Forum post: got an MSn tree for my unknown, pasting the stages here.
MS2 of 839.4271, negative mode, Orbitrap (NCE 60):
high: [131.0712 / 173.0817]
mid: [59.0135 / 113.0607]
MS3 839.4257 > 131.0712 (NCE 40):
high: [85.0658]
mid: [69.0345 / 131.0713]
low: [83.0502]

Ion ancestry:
C39H67O19- -(C33H56O16)-> C6H11O3-
1. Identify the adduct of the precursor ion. [M+HCOO]-
2. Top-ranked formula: C38H66O17
3. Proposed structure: CCC(C)C(OC(C)=O)C(=O)OC(C(=O)OC(C(=O)OC(C(=O)OC(C(=O)OCC(O)C(O)C(O)C(O)CO)C(C)CC)C(C)CC)C(C)CC)C(C)CC
